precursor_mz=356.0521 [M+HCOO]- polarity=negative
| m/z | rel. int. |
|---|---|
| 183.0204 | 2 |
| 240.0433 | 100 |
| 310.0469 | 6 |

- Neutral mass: 311.0536
- Formula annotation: C12H13ClF3NO3
- Which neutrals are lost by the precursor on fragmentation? CH2O2 (formic acid from the adduct) to 310.0469
- Notes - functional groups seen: amide; alcohol; methoxy; benzene ring; trifluoromethyl; aryl chloride
- Resolved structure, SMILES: C(F)(F)(F)C(O)CN(C)C(=O)c1ccc(Cl)c(OC)c1
- MS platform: Bruker timsTOF Pro 2
- Which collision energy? 20 eV
- Collision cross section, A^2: 169.8
